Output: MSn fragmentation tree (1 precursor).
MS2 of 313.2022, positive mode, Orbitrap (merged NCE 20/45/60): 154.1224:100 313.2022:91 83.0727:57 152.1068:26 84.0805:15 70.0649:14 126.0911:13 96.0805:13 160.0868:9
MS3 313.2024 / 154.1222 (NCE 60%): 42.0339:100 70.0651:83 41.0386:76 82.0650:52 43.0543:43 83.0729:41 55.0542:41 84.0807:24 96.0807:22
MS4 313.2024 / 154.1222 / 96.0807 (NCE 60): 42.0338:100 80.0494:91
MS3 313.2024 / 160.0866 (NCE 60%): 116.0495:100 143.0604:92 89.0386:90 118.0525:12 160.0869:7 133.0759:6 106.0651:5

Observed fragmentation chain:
C18H25N4O+, minus C9H9N3 gives C9H16NO+, minus C3H6O gives C6H10N+
C18H25N4O+, minus C9H15NO gives C9H10N3+
{"adduct": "[M+H]+", "formula": "C18H24N4O", "smiles": "Cc1ccc2ncnc(NC3CCN(C4CCOC4)CC3)c2c1"}
